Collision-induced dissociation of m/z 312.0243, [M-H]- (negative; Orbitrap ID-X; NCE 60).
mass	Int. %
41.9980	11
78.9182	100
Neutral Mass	313.0314
Formula	C13H16BrNO3
Diagnostic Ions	78.9182 = bromide, 41.9980 = cyanate
Rdbe	6
Smiles	O=C(NCC1(O)CCOCC1)c1cccc(Br)c1
